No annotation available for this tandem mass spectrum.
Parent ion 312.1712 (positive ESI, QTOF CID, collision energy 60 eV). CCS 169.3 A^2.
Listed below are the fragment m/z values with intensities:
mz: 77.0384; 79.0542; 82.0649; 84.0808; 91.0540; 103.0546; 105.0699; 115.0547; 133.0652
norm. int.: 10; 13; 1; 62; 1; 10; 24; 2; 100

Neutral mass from [M+H]+: 312.1712 - 1.0073 = 311.1639 Da.
formula_candidates=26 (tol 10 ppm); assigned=C18H21N3O2; error=+1.8 ppm; rdbe=10
Interpretation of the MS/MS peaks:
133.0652 C9H9O+, loss of C9H13N3O
105.0699 C8H9+, loss of C10H13N3O2
103.0546 C8H7+, loss of C10H15N3O2
84.0808 C5H10N+, loss of C13H12N2O2; tetrahydropyridinium (piperidine type)
79.0542 C6H7+, loss of C12H15N3O2
77.0384 C6H5+, loss of C12H17N3O2; phenyl
Fragmentation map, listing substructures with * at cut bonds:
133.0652 *Cc1ccc2c(c1)CCO2
84.0808 *C1CCCN(*)C1
So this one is 2-(2,3-dihydro-1-benzofuran-5-yl)-1-[3-(1H-pyrazol-1-yl)piperidin-1-yl]ethan-1-one, C18H21N3O2, with SMILES O=C(Cc1ccc2c(c1)CCO2)N1CCCC(n2cccn2)C1.
Why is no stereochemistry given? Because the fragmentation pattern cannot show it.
